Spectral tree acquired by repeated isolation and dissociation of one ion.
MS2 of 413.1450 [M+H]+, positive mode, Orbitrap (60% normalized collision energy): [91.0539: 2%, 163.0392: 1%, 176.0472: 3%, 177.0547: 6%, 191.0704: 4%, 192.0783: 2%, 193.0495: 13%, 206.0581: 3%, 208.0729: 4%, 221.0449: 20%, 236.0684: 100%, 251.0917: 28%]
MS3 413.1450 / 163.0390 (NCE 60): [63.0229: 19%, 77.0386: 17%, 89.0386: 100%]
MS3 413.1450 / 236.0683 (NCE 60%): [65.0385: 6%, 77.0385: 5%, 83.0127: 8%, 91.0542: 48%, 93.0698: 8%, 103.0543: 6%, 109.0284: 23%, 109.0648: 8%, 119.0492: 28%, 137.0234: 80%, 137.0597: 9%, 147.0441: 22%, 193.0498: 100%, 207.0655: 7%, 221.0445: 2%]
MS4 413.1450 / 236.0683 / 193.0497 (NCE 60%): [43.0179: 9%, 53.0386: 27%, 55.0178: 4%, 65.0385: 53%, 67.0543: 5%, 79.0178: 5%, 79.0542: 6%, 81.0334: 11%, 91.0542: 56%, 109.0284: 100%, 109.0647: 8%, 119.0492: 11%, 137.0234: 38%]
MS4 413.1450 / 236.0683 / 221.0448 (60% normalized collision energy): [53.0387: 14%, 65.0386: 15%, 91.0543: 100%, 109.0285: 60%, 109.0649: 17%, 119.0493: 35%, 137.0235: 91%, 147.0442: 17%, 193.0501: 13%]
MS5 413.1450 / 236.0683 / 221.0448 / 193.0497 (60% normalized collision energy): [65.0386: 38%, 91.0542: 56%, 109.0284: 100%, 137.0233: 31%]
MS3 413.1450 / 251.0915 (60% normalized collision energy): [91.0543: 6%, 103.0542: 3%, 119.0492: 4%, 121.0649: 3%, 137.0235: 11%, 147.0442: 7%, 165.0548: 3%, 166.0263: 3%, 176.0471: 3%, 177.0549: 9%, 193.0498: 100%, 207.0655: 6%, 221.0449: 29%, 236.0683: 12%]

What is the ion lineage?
C19H25O10+, minus C7H13O5 gives C12H12O5+, minus C2H3O gives C10H9O4+
C19H25O10+, minus C7H13O5 gives C12H12O5+, minus CH3 gives C11H9O5+, minus CO gives C10H9O4+
C19H25O10+, minus C6H10O5 gives C13H15O5+
- Provide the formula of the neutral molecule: C19H24O10
- What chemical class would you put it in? Coumarin glycosides
- Report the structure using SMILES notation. O(C)c1cc(C)c2c(OC)c(C)c(=O)oc2c1OC1OC(CO)C(O)C(O)C1O
